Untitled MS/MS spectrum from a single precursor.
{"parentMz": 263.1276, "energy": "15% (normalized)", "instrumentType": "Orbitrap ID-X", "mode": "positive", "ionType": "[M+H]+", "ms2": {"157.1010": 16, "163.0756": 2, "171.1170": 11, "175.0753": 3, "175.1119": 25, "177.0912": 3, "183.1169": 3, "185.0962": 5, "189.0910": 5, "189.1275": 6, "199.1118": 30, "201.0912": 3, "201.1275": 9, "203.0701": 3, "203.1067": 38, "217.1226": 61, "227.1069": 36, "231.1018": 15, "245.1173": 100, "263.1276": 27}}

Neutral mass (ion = [M+H]+): 263.1276 - 1.0073 = 262.1203 Da.
Q: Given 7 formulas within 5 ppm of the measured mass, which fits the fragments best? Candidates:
C13H20F2OS +0.1 ppm, 31%
C15H18O4 -0.7 ppm, 90%
C9H19N4O3P +3.2 ppm, 26%
C8H18N6O2S -3.3 ppm, 30%
Checked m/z 217.1226 again - fits C14H17O2+ under C15H18O4, nothing fits under C13H20F2OS.
Result: C15H18O4 explains the most MS/MS signal at -0.7 ppm, RDBE 7.
The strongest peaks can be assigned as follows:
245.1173 C15H17O3+, loss of water (H2O)
227.1069 C15H15O2+, loss of two waters (H4O2)
217.1226 C14H17O2+, loss of formic acid (or H2O + CO) (CH2O2)
203.1067 C13H15O2+, loss of C2H4O2
199.1118 C14H15O+, loss of CH4O3
175.1119 C12H15O+, loss of C3H4O3
157.1010 C12H13+, loss of C3H6O4
These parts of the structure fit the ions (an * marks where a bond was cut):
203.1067 *CC1=C(C)CCC2C(=C)C(=O)OC2C1(*)C
Assigned: Psilostachyin B / C15H18O4 / C1(C)=C2CCC(=O)OC2(C)C2OC(=O)C(=C)C2CC1
Q: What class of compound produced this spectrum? Terpene lactones
